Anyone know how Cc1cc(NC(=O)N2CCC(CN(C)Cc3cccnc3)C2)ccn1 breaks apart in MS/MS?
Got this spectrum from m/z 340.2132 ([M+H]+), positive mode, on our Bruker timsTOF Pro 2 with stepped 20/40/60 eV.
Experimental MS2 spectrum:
strong (>30%): 135.0556 206.1656
medium (5-30%): 84.0806 92.0492 94.0650 113.1075
weak (<5%): 135.0918
